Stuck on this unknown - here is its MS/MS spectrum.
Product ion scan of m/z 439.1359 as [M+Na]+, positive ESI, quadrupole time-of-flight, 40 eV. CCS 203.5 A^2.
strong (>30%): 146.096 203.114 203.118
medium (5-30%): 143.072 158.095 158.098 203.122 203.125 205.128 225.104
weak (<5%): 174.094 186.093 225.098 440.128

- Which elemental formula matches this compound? C21H19F3N4O2
- Structure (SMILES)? NC(=O)C1(c2ccccc2)CCN(Cc2nc(-c3cccc(C(F)(F)F)c3)no2)C1
